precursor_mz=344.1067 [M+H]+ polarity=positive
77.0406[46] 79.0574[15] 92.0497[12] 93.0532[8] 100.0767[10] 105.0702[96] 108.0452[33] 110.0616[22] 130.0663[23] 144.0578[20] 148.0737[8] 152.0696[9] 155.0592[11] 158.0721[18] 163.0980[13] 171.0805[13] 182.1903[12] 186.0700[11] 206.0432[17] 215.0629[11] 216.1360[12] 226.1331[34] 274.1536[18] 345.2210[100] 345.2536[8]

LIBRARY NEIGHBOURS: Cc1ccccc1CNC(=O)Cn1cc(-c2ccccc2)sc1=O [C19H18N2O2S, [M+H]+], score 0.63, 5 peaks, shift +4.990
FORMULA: C17H17N3O3S
FRAGMENTS: 215.0629 C12H11N2S+; 130.0663 C9H8N+; 92.0497 C6H6N+
SMILES: C(C)C(=O)Nc1ccc(S(=O)(=O)Nc2ccc(CC#N)cc2)cc1
NAME: N-(4-{[4-(cyanomethyl)phenyl]sulfamoyl}phenyl)propanamide
INSTRUMENT: Bruker timsTOF Pro 2
COLLISION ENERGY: stepped 20/40/60 eV
CCS: 244.2
